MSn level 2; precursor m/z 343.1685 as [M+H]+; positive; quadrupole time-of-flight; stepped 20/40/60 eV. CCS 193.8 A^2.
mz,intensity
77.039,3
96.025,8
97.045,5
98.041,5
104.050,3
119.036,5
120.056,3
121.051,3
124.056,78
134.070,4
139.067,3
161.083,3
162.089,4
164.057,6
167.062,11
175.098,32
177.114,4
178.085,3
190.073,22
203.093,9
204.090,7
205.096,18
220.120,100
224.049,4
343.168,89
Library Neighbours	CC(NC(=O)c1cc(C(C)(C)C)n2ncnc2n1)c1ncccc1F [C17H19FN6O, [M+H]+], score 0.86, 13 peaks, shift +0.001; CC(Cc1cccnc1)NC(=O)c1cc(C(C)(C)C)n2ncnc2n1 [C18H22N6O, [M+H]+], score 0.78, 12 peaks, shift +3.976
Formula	C17H19FN6O
Fragments	220.120 C10H14N5O+, 205.096 C9H11N5O+, 204.090 C9H10N5O+, 203.093 C10H11N4O+, 190.073 C8H8N5O+, 167.062 C8H8FN2O+, 124.056 C7H7FN+, 96.025 C5H3FN+
Smiles	C(C)(C)(C)c1cc(C(=O)NC(C)c2cncc(F)c2)nc2ncnn12
